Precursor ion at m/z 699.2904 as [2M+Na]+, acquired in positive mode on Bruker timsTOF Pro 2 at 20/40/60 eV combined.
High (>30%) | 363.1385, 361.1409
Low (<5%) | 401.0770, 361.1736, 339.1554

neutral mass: 338.1510
formula: C16H23ClN4O2
